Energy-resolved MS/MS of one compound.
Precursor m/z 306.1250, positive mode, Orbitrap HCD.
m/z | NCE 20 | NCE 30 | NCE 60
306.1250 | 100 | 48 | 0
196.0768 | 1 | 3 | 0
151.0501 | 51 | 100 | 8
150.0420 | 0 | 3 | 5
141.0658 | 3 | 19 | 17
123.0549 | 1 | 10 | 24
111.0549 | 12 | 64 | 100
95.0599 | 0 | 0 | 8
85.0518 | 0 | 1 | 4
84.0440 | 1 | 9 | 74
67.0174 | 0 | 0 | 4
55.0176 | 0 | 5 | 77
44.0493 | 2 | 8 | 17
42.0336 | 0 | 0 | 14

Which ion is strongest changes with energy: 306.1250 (C15H17FN3O3+) at the low end, 111.0549 (C5H7N2O+) at the high end.
{"adduct": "[M+H]+", "formula": "C15H16FN3O3", "smiles": "Cc1cc(=O)n(CC(=O)NCCOc2ccc(F)cc2)cn1"}
